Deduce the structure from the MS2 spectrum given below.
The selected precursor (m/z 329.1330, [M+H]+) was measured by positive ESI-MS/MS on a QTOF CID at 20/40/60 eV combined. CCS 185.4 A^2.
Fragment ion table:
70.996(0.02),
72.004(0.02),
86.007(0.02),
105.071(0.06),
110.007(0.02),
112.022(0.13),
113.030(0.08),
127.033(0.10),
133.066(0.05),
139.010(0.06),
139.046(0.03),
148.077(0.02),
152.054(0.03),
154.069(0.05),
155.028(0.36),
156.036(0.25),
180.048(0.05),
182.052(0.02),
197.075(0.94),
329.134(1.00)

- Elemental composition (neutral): C18H20N2O2S
- Which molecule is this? 2-(cyclopropylmethyl)-N-(3,4-dihydro-2H-1-benzopyran-4-yl)-4-methyl-1,3-thiazole-5-carboxamide
- 2D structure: Cc1nc(CC2CC2)sc1C(=O)NC1CCOc2ccccc21
